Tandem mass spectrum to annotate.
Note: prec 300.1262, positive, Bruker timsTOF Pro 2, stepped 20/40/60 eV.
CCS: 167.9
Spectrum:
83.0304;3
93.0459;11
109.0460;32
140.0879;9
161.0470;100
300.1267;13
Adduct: [M+H]+
Formula: C15H14FN5O
Smiles: CN(Cc1ccccc1F)C(=O)Nc1nnc2ccccn12
